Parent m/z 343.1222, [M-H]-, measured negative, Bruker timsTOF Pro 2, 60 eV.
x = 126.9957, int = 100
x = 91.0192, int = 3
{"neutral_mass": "344.1292", "candidate_formulas": "C12H20F4N4OS (+0.2 ppm), C19H21ClN2O2 (+0.9 ppm), C10H14F2N10O2 (+7.4 ppm), C11H22ClFN4O5 (+9.3 ppm), C14H19ClF2N6 (-9.6 ppm); 70 CHNOPSFCl formulas within 10 ppm", "formula": "C19H21ClN2O2", "fragments": "126.9957 C6H4ClO-", "smiles": "OC(CNCCc1c[nH]c2ccccc12)COc1ccc(Cl)cc1"}
